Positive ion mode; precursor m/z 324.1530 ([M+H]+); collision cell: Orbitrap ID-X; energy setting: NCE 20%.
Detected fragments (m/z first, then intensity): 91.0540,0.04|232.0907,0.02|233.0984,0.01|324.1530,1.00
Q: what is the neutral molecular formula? C19H21N3S. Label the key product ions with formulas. 91.0540 C7H7+. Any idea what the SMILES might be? CCN(Cc1ccccc1)c1ncnc2sc3c(c12)CCCC3.
